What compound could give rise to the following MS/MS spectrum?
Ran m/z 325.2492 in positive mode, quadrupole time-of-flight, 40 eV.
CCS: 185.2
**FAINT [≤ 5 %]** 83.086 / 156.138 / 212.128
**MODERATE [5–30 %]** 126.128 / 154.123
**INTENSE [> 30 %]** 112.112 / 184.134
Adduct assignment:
[M+H]+
Give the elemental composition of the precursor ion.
C18H33N2O3+
What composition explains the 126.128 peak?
C8H16N+
Deduce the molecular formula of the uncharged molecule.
C18H32N2O3
What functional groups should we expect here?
amide
Structure, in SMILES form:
CC1CCCN(C(=O)COCC(=O)N2CCCC(C)CC2)CC1
